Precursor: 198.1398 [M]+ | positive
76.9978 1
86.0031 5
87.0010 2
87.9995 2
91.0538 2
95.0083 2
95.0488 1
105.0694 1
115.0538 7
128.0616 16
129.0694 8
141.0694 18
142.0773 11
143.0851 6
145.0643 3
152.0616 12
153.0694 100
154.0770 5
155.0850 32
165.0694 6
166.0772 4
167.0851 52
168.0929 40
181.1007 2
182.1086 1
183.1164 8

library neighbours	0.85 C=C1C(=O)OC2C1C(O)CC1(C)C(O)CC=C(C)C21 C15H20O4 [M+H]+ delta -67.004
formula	C15H18
fragments	168.0929 C13H12+; 167.0851 C13H11+; 155.0850 C12H11+; 153.0694 C12H9+; 141.0694 C11H9+
class	Sesquiterpenoids
smiles	Cc1ccc(C(C)C)cc2c(C)ccc1-2
name	guaiazulene
instrument	Orbitrap ID-X
collision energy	60% (normalized)
